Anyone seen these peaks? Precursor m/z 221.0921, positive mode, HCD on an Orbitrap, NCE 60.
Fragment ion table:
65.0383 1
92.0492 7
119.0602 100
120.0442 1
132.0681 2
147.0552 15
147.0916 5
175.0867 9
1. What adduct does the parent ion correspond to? [M+H]+
2. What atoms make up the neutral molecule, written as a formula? C11H12N2O3
3. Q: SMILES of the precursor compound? CCn1c(=O)n(CC(=O)O)c2ccccc21
